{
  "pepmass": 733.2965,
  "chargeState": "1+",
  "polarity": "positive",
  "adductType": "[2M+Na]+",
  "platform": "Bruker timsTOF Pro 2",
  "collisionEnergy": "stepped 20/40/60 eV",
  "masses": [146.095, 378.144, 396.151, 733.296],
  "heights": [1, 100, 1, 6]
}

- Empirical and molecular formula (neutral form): C19H21N3O4
- What's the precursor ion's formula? C38H42N6NaO8+
- Propose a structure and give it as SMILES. Cc1nc(-c2cccc(C(=O)N3C(C(=O)O)CC4CCCCC43)c2)no1
- Common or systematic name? 1-[3-(5-methyl-1,2,4-oxadiazol-3-yl)benzoyl]-octahydro-1H-indole-2-carboxylic acid
